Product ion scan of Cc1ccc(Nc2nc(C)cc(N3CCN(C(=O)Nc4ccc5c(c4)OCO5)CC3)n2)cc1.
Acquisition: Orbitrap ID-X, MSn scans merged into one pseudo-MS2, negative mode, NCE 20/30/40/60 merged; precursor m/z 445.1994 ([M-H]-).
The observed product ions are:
# tall, > 30 %
131.061, 213.114, 282.172
# medium, 5–30 %
41.014, 81.046, 106.066, 130.054, 225.115
# short, ≤ 5 %
198.104, 239.130, 445.201
